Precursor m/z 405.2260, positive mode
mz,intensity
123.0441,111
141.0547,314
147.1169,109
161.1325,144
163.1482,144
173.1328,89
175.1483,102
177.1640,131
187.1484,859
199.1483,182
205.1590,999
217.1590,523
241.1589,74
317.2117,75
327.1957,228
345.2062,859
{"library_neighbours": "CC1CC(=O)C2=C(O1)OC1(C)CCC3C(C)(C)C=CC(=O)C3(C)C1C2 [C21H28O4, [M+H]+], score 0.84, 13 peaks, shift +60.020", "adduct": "[M+H]+", "candidate_formulas": "C18H32F4O5 (+0.3 ppm), C11H33ClN10O2S (-2.5 ppm), C23H32O6 (-2.9 ppm); 38 CHNOPSFCl formulas within 5 ppm", "formula": "C23H32O6", "class": "Organoheterocyclic compounds > Naphthopyrans", "smiles": "CC(=O)OC1CC(=O)C2(C)C3CC4=C(OC(C)CC4=O)OC3(C)CCC2C1(C)C", "instrument": "Orbitrap ID-X", "collision_energy": "30% (normalized)"}
